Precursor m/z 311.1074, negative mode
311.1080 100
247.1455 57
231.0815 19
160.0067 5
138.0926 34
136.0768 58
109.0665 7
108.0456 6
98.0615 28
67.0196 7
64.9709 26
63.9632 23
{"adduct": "[M-H]-", "formula": "C14H20N2O4S", "precursor_ion": "C14H19N2O4S-", "fragments": "138.0926 C8H12NO-; 136.0768 C8H10NO-; 98.0615 C5H8NO-", "smiles": "CC1CC1C(=O)N1CC(CS(=O)(=O)NCc2ccco2)C1", "instrument": "Bruker timsTOF Pro 2", "collision_energy": "20/40/60 eV combined", "ccs": "178.5"}
